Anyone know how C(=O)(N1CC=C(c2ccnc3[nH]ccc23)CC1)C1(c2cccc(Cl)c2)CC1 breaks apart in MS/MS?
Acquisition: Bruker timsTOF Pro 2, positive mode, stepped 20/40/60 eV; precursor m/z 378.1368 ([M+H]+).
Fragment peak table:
378.139 999
116.063 242
115.055 220
151.031 205
171.092 200
199.111 171
198.103 73
119.061 62
184.089 54
157.077 43
156.069 43
183.091 43
CCS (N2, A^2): 193.3
